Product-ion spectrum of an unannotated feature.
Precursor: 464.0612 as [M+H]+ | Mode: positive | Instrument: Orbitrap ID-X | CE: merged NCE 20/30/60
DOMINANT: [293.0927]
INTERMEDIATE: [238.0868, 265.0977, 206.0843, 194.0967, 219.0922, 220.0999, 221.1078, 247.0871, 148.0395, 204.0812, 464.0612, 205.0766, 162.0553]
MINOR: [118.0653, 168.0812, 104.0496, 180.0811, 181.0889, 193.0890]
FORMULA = C23H18BrN3O3
RDBE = 16
GROUPS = carboxylic acid, amide, nitrile, benzene ring, aryl bromide
SMILES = Cc1cc(C=C(C#N)C(=O)Nc2cccc(Br)c2)c(C)n1-c1ccc(C(=O)O)cc1
